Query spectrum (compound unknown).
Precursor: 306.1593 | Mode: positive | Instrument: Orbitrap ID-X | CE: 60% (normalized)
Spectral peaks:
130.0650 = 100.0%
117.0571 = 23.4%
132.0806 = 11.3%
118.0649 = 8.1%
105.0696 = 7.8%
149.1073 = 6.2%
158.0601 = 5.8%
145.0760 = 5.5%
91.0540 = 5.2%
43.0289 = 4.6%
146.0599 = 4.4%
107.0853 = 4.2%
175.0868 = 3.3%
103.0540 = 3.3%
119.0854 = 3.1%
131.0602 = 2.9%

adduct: [M+H]+
formula: C19H19N3O
smiles: Cc1ccc(C=NNC(=O)Cc2c[nH]c3ccccc23)c(C)c1
